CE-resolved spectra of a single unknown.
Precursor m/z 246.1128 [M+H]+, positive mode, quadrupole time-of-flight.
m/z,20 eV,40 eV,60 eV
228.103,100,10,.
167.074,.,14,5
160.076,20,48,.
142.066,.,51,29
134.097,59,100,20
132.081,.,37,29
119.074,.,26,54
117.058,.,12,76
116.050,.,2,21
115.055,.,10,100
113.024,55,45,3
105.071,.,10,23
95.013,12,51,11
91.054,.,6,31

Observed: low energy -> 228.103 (C14H14NO2+) base peak; high energy -> 115.055 (C9H7+) base peak.
Q: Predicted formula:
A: C14H15NO3
Q: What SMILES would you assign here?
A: Cc1cccc2c1CCN2C(=O)C1(C(=O)O)CC1
